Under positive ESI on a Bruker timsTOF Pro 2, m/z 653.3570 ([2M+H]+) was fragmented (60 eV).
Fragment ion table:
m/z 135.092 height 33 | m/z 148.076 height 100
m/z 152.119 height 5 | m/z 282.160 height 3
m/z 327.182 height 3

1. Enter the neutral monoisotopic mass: 326.1743
2. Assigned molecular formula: C18H22N4O2
3. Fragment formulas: 282.160 C17H20N3O+; 152.119 C8H14N3+; 148.076 C9H10NO+; 135.092 C8H11N2+
4. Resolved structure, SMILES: Cn1nc(CNC(=O)C2NCCOc3ccccc32)cc1C1CC1
